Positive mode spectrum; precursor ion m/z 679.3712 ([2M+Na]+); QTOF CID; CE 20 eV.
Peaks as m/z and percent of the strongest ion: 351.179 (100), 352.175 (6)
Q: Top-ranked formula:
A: C18H24N4O2
